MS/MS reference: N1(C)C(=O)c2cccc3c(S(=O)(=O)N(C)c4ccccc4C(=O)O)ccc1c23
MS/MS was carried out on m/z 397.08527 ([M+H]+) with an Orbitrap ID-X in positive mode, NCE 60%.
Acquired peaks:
+++ [> 30 %]: 134.05972, 182.05995, 198.05499, 200.07063. ++ [5–30 %]: 79.05388, 91.05389, 106.06480, 116.04913, 186.05495. + [≤ 5 %]: 51.02272, 95.04875, 105.05696, 109.06437, 119.05998, 132.04407, 151.06256, 154.06471, 155.06020, 170.06003.
